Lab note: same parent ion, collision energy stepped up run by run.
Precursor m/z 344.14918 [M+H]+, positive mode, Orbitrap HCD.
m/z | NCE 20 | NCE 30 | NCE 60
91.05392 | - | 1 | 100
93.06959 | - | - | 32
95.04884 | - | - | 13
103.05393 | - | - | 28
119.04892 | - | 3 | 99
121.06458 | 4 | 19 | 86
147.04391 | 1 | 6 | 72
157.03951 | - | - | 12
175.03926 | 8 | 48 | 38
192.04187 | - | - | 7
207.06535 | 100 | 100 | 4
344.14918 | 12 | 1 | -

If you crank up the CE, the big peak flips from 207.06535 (C11H11O4+) to 91.05392 (C7H7+).
formula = C19H21NO5
smiles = COc1cc(C=CC(=O)NCCc2ccc(O)cc2)cc(OC)c1O
name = N-Trans-Sinapoyltyramine
reported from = Raphanus sativus, Lindera glauca
